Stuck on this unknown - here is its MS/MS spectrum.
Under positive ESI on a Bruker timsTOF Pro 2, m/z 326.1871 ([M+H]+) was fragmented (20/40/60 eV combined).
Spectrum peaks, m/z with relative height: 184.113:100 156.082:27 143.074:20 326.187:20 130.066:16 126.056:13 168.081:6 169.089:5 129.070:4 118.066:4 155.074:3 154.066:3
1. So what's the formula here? C19H23N3O2
2. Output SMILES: C(CN1CCCCC1c1cc2ccccc2[nH]1)N1C(=O)CCC1=O
